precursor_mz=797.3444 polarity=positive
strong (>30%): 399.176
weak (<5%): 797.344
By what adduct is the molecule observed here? [2M+H]+. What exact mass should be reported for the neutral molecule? 398.1678. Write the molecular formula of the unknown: C17H21F3N6O2. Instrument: Bruker timsTOF Pro 2. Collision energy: 20 eV. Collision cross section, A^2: 261.2.
